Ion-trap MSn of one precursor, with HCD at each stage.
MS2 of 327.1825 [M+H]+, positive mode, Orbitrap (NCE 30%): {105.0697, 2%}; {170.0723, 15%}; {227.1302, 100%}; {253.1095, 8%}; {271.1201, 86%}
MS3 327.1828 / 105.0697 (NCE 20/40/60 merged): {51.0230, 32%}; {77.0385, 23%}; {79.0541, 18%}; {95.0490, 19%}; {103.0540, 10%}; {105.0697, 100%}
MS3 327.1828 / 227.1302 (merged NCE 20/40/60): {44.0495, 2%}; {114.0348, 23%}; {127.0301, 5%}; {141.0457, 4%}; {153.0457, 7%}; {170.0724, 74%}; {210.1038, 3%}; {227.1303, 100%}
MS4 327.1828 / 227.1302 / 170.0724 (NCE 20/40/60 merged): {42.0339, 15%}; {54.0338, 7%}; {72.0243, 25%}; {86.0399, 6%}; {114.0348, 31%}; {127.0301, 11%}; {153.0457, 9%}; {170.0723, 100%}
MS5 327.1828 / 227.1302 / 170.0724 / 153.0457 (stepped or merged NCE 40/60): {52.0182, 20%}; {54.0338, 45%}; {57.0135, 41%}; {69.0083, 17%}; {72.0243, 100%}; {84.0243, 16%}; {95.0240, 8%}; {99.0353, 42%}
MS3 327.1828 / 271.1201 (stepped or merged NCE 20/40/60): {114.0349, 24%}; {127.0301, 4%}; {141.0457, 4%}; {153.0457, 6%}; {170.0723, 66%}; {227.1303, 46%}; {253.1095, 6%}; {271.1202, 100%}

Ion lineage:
C15H24FN4O3+, minus C5H8O2 gives C10H16FN4O+, minus C3H7N gives C7H9FN3O+, minus H3N gives C7H6FN2O+
C15H24FN4O3+, minus C4H8 gives C11H16FN4O3+
What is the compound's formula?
C15H23FN4O3
Proposed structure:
Cc1nc(N(C)CC2CN(C(=O)OC(C)(C)C)C2)[nH]c(=O)c1F
